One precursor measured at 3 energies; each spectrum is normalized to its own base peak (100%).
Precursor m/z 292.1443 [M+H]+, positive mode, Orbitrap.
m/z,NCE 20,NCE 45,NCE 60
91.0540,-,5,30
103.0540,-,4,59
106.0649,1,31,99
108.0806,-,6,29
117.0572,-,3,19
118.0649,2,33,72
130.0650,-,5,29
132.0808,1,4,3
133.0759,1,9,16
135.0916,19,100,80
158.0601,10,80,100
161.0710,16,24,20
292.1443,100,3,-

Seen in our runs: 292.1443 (C18H18N3O+) tops the low-energy scan, 158.0601 (C10H8NO+) tops the high-energy scan.
- List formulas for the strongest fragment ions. 161.0710 C9H9N2O+, 158.0601 C10H8NO+, 135.0916 C8H11N2+, 133.0759 C8H9N2+, 130.0650 C9H8N+, 118.0649 C8H8N+, 117.0572 C8H7N+, 108.0806 C7H10N+
- Formula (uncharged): C18H17N3O
- Proposed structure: Cc1cccc2cc(C(=O)N3CCc4ncccc4C3)[nH]c12
